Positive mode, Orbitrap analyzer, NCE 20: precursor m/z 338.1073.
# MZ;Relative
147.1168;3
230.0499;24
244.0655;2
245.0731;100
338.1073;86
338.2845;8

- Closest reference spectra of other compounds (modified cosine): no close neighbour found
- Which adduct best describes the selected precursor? [M+H]+
- Neutral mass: 337.0997
- Which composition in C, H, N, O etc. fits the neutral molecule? C17H15N5OS
- Which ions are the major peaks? 230.0499 C10H8N5S+
- What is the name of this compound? 6-(1-phenoxypropyl)-3-(pyridin-3-yl)[1,2,4]triazolo[3,4-b][1,3,4]thiadiazole
- Inferred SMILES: c1(OC(CC)c2nn3c(-c4cccnc4)nnc3s2)ccccc1
